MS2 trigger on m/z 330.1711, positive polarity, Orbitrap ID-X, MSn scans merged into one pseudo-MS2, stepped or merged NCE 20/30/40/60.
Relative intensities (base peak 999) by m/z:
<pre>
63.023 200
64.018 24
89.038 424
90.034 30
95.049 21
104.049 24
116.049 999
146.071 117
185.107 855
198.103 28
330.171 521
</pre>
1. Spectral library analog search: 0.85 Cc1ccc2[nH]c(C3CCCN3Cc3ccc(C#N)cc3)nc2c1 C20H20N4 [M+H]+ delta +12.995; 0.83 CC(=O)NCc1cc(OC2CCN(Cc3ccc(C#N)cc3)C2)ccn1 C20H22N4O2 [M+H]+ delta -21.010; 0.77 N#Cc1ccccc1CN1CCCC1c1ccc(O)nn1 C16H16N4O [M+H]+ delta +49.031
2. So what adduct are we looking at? [M+H]+
3. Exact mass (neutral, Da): 329.1640
4. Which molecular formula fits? C20H19N5
5. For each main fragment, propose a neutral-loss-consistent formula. 185.107 C12H13N2+; 146.071 C8H8N3+; 116.049 C8H6N+; 89.038 C7H5+; 63.023 C5H3+
6. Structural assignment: N#Cc1ccc(CN2CCCC2c2nc(-c3ccccc3)n[nH]2)cc1
